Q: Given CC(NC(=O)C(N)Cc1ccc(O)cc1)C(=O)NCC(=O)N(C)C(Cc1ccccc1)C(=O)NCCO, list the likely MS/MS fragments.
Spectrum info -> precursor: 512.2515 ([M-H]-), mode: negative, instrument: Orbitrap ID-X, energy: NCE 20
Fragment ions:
178.0871: 16 / 235.1081: 6 / 251.1028: 6 / 278.1499: 5 / 290.1134: 25 / 308.1239: 83 / 321.1552: 31 / 512.2487: 100
